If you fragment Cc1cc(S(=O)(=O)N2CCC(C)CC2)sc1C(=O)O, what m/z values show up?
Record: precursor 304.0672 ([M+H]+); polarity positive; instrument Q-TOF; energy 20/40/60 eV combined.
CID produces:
No.	m/e	int %	Annotation
1	304.0679	100	C12H18NO4S2+
2	204.9632	20	C6H5O4S2+
3	169.0079	3
4	141.0015	4	C6H5O2S+
5	113.0066	3	C5H5OS+
6	98.0975	65	C6H12N+
7	94.9960	13	C5H3S+
8	84.0821	13	C5H10N+
